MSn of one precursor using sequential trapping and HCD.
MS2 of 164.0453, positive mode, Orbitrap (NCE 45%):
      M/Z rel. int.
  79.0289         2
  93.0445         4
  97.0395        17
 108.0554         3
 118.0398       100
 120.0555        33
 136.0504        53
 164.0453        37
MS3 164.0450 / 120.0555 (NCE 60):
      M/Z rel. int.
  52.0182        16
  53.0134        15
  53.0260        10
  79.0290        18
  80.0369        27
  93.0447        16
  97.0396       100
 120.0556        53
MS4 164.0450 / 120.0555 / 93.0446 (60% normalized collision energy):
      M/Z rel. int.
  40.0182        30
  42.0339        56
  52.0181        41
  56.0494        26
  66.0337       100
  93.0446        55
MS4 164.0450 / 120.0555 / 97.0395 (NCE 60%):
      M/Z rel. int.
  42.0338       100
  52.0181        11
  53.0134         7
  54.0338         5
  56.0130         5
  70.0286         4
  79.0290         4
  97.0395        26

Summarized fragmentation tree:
C7H6N3O2+, minus CO2 gives C6H6N3+, minus CHN gives C5H5N2+
adduct: [M+H]+
formula: C7H5N3O2
name: IMIDAZO[1,2-A]PYRIMIDINE-6-CARBOXYLIC ACID
smiles: O=C(O)c1cnc2nccn2c1
